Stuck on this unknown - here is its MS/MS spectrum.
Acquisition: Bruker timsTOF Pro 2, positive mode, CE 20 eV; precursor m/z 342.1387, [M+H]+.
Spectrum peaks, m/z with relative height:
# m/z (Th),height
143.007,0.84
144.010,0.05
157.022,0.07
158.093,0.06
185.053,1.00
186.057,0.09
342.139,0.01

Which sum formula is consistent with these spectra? C16H21ClFN3O2
Which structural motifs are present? methoxy; secondary amine; benzene ring; aryl fluoride; aryl chloride
Can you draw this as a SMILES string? COCCc1nc(CNC(c2ccc(Cl)cc2F)C(C)C)no1
